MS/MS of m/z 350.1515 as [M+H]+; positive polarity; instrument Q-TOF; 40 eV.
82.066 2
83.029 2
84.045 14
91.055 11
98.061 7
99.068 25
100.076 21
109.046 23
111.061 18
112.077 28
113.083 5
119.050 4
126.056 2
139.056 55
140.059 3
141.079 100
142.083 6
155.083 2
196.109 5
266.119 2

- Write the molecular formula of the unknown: C17H20FN3O4
- Which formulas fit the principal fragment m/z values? 139.056 C8H8FO+, 112.077 C6H10NO+, 111.061 C7H8F+, 109.046 C7H6F+, 100.076 C5H10NO+, 99.068 C5H9NO+, 91.055 C7H7+, 84.045 C4H6NO+
- What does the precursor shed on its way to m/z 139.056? C9H13N3O3
- Motif-indicating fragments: 109.046 = fluorobenzyl, 100.076 = methylene-morpholinium
- Which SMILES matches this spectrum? c1(F)ccc(C)cc1OCC(=O)N1CCOC(C)C1c1nc(C)no1
- What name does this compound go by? 2-(2-fluoro-5-methylphenoxy)-1-[(2R,3S)-2-methyl-3-(3-methyl-1,2,4-oxadiazol-5-yl)morpholin-4-yl]ethan-1-one
